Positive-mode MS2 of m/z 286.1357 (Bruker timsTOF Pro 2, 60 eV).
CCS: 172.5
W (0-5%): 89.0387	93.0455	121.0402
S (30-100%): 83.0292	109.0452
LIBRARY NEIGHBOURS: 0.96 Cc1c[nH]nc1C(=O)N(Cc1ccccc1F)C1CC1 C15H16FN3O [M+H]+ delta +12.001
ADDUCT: [M+H]+
FORMULA: C16H16FN3O
SMILES: C=CCNC(=O)c1ccc(NCc2cccc(F)c2)nc1
